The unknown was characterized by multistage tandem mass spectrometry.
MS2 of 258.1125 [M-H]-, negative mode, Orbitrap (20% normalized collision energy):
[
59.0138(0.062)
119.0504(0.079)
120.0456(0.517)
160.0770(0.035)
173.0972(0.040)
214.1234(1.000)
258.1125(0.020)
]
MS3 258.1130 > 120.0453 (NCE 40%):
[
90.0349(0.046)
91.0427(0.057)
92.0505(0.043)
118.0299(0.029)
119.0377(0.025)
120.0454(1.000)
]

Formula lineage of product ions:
C15H16NO3- -(C8H10O2)-> C7H6NO-
1. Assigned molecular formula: C15H17NO3
2. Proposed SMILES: CC=CC=CC(CC(=O)O)Nc1ccc(C=O)cc1
